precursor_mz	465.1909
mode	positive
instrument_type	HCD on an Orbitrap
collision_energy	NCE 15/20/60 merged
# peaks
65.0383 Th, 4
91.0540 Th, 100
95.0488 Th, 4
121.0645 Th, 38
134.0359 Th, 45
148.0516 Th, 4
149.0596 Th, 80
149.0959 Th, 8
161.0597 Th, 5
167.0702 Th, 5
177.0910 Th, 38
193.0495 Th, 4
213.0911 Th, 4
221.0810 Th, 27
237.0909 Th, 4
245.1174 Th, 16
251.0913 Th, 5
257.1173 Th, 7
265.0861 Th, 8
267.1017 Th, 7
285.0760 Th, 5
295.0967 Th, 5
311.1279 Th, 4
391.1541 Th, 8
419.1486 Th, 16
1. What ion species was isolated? [M+H-H2O]+
2. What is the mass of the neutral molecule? 482.1941
3. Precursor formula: C27H29O7+
4. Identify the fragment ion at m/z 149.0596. C9H9O2+
5. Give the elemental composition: C27H30O8
6. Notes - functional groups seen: ester; alcohol; methoxy; benzene ring
7. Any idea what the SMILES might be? CCOC(=O)C(Oc1ccccc1OC)C(O)c1cc(OC)c(OCc2ccccc2)c(OC)c1
